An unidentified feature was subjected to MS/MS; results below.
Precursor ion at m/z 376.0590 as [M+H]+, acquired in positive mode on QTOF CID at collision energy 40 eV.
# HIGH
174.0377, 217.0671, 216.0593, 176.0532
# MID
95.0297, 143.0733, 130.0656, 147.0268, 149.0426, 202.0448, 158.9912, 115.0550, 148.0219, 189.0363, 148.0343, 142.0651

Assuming [M+H]+, subtracting the adduct gives 376.0590 - 1.0073 = 375.0517 Da for the neutral.
Taking C17H14FN3O2S2 from the 161 candidates at 10 ppm (+1.5 ppm error, RDBE 12).
Main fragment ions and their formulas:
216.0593 C11H10N3S+, loss of C6H5FO2S
158.9912 C6H4FO2S+, loss of C11H11N3S
95.0297 C6H4F+, loss of C11H11N3O2S2
Interpreted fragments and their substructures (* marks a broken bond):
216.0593 *Nc1nnc(C2(c3ccccc3)CC2)s1
158.9912 *S(=O)(=O)c1ccc(F)cc1
95.0297 *c1ccc(F)cc1
Output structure O=S(=O)(Nc1nnc(C2(c3ccccc3)CC2)s1)c1ccc(F)cc1, formula C17H14FN3O2S2.
